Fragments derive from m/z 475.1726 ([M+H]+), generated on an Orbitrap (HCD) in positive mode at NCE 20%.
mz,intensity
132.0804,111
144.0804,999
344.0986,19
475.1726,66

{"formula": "C24H30N2O4S2", "smiles": "CC(C)(C)c1ccc(S(=O)(=O)C2CS(=O)(=O)CC2NCCc2c[nH]c3ccccc23)cc1"}
